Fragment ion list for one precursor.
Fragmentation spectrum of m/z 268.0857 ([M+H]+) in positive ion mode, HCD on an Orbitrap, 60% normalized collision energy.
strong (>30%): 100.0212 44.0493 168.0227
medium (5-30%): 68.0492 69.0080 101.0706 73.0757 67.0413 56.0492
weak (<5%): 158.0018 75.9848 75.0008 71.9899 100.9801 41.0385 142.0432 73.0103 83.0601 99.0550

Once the [M+H]+ adduct is accounted for, M = 268.0857 - 1.0073 = 267.0784 Da.
Candidates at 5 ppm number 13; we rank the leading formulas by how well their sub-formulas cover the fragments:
C10H13N5O2S -2.1 ppm, 100%
C9H17NO6S +2.9 ppm, 70%
C7H11F2N5O4 +1.9 ppm, 55%
C9H15ClFN3O3 -0.7 ppm, 46%
Result: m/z 168.0227 explained (C6H6N3OS+, C10H13N5O2S); not explained (C9H17NO6S).
Highest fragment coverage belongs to C10H13N5O2S, which deviates by -2.1 ppm and has RDBE 7.
Annotated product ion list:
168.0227 C6H6N3OS+, loss of C4H8N2O
101.0706 C4H9N2O+, loss of C6H5N3OS
73.0757 C3H9N2+, loss of C7H5N3O2S
69.0080 C2HN2O+, loss of C8H13N3OS
68.0492 C4H6N+, loss of C6H8N4O2S
67.0413 C4H5N+, loss of C6H9N4O2S
56.0492 C3H6N+, loss of C7H8N4O2S
44.0493 C2H6N+, loss of C8H8N4O2S
Proposed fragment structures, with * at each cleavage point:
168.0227 *C(=O)Nc1nc(C2CC2)ns1
101.0706 *NC1CCNC1=O
All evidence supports C10H13N5O2S with the connectivity O=C(Nc1nc(C2CC2)ns1)NC1CCNC1=O.
